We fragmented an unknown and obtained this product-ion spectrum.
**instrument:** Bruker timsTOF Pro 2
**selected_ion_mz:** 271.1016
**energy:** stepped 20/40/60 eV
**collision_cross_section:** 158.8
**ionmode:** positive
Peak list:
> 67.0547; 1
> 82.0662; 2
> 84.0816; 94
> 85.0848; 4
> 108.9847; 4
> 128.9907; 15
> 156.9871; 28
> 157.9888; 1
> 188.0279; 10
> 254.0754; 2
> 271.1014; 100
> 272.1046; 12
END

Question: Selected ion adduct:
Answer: [M+H]+
Question: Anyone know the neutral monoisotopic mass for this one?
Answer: 270.0935
Question: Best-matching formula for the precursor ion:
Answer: C13H17ClFN2O+
Question: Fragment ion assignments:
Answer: 156.9871 C7H3ClFO+; 128.9907 C6H3ClF+; 84.0816 C5H10N+
Question: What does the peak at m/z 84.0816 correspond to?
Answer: C5H10N+
Question: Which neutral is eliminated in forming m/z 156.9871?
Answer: C6H14N2
Question: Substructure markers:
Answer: 84.0816 = tetrahydropyridinium (piperidine type)
Question: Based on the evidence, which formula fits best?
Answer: C13H16ClFN2O
Question: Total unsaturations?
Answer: 6
Question: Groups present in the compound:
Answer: amide; secondary amine; benzene ring; piperidine; aryl fluoride; aryl chloride
Question: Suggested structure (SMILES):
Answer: CN(C(=O)c1cccc(F)c1Cl)C1CCNCC1
